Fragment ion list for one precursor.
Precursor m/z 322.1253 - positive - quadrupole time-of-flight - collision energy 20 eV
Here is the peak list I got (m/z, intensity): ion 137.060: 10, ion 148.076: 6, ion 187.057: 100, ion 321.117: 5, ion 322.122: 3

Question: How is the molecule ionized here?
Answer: [M+H]+
Question: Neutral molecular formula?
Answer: C17H17F2NO3
Question: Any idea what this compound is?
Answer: 4-{[4-(difluoromethoxy)-3-methoxyphenyl]methyl}-3,4-dihydro-2H-1,4-benzoxazine
Question: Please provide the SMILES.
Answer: COc1cc(CN2CCOc3ccccc32)ccc1OC(F)F
